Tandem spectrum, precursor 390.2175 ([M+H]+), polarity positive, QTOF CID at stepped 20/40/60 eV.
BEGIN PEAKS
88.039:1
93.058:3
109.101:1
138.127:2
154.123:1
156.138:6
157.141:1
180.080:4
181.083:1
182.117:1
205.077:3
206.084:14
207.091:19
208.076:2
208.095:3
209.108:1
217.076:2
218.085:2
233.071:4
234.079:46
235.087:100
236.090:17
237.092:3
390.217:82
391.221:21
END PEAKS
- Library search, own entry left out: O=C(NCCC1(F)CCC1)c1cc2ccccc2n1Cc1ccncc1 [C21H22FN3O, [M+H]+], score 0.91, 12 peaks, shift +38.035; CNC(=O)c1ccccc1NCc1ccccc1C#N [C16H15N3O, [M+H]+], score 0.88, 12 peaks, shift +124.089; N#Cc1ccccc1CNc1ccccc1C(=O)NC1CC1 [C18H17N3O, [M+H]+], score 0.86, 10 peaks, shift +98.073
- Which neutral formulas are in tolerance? C24H27N3O2 (-0.3 ppm), C12H30F2N7O3P (-3.5 ppm), C18H35Cl2F2NO (+9.9 ppm); 61 CHNOPSFCl formulas within 10 ppm
- Assigned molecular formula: C24H27N3O2
- For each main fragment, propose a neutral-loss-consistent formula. 235.087 C15H11N2O+, 234.079 C15H10N2O+, 207.091 C14H11N2+, 206.084 C14H10N2+, 156.138 C9H18NO+
- Give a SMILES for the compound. O=C(c1cc2ccccc2n1Cc1ccncc1)N1CCC2(CCC2)C(CO)C1
